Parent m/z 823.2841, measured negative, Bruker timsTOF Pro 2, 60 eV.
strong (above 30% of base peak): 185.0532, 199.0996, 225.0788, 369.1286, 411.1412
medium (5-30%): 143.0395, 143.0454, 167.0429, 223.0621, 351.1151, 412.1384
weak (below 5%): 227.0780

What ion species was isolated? [2M-H]-. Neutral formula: C20H18F2N6O2. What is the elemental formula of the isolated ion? C40H35F4N12O4-. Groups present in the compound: amide; nitrile; benzene ring; pyrazole; pyrimidine; aryl fluoride. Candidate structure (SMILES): CC(=O)Nc1cc(F)c(F)cc1NC(=O)CCc1c(C)nc2c(C#N)cnn2c1C.
